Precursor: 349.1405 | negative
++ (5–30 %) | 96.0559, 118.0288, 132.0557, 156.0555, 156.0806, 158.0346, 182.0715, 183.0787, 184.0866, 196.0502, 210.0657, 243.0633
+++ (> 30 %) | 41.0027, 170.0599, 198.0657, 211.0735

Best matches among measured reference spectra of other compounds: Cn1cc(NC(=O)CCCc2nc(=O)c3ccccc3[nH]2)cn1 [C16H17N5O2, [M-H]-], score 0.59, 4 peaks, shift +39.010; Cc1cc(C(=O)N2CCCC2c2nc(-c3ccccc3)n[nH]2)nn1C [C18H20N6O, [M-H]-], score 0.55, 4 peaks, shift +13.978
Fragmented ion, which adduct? [M-H]-
Suggest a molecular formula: C18H18N6O2
Q: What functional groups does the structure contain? amide; benzene ring; pyrazole; pyrimidine
Compound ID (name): EiM08-38283
Write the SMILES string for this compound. Cc1nc2c3ccccc3[nH]n2c(=O)c1CCC(=O)Nc1cnn(C)c1
Instrument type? Orbitrap ID-X
Collision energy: NCE 60
